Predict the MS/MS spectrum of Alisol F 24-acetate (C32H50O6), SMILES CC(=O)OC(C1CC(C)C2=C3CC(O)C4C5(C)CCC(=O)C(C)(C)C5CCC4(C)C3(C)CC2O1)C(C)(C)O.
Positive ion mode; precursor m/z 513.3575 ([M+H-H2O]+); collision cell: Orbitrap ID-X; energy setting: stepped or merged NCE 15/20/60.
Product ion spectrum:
381.2783 999 C26H37O2+
495.3457 755 C32H47O4+
339.2678 746 C24H35O+
435.3251 514 C30H43O2+
119.0849 336 C9H11+
145.1007 315 C11H13+
133.1006 311 C10H13+
107.0851 287 C8H11+
